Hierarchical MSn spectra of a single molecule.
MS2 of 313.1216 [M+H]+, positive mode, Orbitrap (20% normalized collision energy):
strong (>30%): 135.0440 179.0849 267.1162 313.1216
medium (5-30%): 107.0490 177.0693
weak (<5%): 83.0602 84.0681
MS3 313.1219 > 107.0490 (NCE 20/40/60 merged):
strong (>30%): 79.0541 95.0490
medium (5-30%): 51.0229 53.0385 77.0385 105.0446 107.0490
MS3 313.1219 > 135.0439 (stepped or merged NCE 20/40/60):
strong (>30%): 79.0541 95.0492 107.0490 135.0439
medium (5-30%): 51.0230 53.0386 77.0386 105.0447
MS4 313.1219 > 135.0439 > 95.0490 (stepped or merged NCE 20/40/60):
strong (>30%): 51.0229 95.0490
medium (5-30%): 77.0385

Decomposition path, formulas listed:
C14H21N2O4S+ -(C7H14N2O3S)-> C7H7O+
C14H21N2O4S+ -(C6H14N2O2S)-> C8H7O2+ -(C2O)-> C6H7O+
Formula: C14H20N2O4S
Smiles: CCS(=O)(=O)N1CCN(C(C(=O)O)c2ccccc2)CC1
